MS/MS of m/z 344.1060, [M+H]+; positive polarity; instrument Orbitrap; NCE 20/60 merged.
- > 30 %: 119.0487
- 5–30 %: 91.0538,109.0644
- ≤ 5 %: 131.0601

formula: C17H17N3O3S
precursor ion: C17H18N3O3S+
fragments: 119.0487 C8H7O+; 109.0644 C7H9O+; 91.0538 C7H7+
smiles: Cc1ccc(C(=O)NNC(=S)NC(=O)COc2ccccc2)cc1
